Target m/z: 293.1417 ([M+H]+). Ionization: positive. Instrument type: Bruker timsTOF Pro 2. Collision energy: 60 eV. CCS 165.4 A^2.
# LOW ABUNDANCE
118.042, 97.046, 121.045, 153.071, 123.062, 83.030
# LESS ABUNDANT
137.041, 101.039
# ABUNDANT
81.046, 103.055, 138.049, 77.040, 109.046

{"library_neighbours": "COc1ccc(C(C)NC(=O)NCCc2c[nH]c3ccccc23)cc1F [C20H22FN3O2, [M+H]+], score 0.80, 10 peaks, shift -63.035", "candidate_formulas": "C6H19ClF2N8O (+2.0 ppm), C14H17FN4O2 (+3.0 ppm), C15H26Cl2O (-5.6 ppm); 23 CHNOPSFCl formulas within 10 ppm", "formula": "C14H17FN4O2", "fragments": "137.041 C8H6FO+, 109.046 C7H6F+, 97.046 C6H6F+", "smiles": "c1(C(C)NC(=O)NCc2cc[nH]n2)cc(F)ccc1OC", "name": "1-[1-(5-fluoro-2-methoxyphenyl)ethyl]-3-[(1H-pyrazol-3-yl)methyl]urea"}
